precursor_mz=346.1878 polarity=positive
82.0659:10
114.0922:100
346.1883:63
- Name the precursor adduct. [M+H]+
- Candidate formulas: C17H23N5O3 (+1.3 ppm), C12H24ClN9O (+3.7 ppm), C10H28N5O6P (+8.1 ppm); 37 CHNOPSFCl formulas within 10 ppm
- Best-fit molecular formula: C17H23N5O3
- Fragment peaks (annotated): 114.0922 C6H12NO+, 82.0659 C5H8N+
- Candidate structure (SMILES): COC1CC(C(=O)NCc2nc(COc3ccccc3)n[nH]2)N(C)C1
- Which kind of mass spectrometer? Bruker timsTOF Pro 2
- Which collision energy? 20 eV
- CCS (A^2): 187.2
